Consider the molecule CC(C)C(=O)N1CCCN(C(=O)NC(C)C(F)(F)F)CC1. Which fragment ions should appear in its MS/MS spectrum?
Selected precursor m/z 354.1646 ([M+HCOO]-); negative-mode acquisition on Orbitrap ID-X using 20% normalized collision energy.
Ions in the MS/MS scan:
#1 308.1587(100) C13H21F3N3O2-
#2 44.9977(65)
#3 169.1340(54) C9H17N2O-
#4 86.0607(4) C4H8NO-
